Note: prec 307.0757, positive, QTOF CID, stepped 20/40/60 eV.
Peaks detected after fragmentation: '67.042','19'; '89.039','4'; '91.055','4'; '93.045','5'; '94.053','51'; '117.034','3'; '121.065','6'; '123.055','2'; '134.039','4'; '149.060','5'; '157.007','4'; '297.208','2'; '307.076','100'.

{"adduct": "[M+H]+", "formula": "C14H14N2O4S", "smiles": "COC(=O)c1ccc(S(=O)(=O)Nc2ccncc2)c(C)c1"}
